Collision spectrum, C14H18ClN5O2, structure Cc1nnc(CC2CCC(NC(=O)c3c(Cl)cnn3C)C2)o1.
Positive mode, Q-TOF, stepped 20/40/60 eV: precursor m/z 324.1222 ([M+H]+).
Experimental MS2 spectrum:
strong (>30%): 143.0013 [C5H4ClN2O+] 165.1029 [C9H13N2O+] 324.1225 [C14H19ClN5O2+]
medium (5-30%): 99.0559 [C4H7N2O+] 160.0279 [C5H7ClN3O+] 208.1090
weak (<5%): 80.0372 [C4H4N2+] 81.0701 [C6H9+] 87.9953 117.0217 [C4H6ClN2+] 126.0919 [C7H12NO+]
